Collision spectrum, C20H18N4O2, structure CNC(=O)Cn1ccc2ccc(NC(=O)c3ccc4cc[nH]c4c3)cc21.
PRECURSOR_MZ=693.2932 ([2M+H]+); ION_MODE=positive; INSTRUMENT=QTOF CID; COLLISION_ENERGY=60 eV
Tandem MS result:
118.066 206 C8H8N+
144.044 999 C9H6NO+
145.078 56 C9H9N2+
171.055 75 C10H7N2O+
202.096 42
288.115 564 C18H14N3O+
289.133 35
CCS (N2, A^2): 256.6
